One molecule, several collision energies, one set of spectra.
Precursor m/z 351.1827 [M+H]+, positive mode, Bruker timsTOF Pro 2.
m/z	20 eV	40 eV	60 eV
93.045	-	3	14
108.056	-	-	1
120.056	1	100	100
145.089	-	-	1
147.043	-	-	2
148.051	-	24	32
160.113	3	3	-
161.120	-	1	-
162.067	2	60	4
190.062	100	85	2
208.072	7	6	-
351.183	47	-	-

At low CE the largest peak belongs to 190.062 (C9H8N3O2+); by high CE, 120.056 (C6H6N3+) is largest.
FRAGMENTS: 190.062 C9H8N3O2+, 162.067 C8H8N3O+, 148.051 C7H6N3O+, 120.056 C6H6N3+, 93.045 C5H5N2+
FORMULA: C20H22N4O2
SMILES: Cc1ccc2c(c1C)N(C(=O)c1nc(-c3cnn(C)c3)oc1C)CCC2
